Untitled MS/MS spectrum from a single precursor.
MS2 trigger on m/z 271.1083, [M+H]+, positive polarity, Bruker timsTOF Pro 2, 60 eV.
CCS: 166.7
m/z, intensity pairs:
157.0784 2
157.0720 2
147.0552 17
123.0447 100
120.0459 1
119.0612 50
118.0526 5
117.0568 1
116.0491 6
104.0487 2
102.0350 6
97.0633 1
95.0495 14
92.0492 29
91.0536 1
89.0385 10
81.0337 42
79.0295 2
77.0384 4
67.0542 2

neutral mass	270.1004
precursor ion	C15H15N2O3+
fragments	123.0447 C7H7O2+; 119.0612 C7H7N2+; 81.0337 C5H5O+
diagnostic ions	77.0384 = phenyl
formula	C15H14N2O3
rdbe	10
groups	amide; lactam; benzene ring; furan
smiles	Cc1cc(C(=O)Nc2ccc3c(c2)CC(=O)N3)c(C)o1
